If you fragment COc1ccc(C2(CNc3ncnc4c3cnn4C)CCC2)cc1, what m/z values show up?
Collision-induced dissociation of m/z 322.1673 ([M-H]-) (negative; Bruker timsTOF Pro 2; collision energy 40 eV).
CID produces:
ABUNDANT (above 30% of base peak):
279.113 [C15H13N5O-]
LESS ABUNDANT (5-30%):
294.137 [C16H16N5O-] 264.089 [C14H10N5O-] 144.044
LOW ABUNDANCE (below 5%):
322.168 [C18H20N5O-] 251.093 [C14H11N4O-] 186.078 [C9H8N5-] 145.065 [C10H9O-] 118.040 [C6H4N3-]
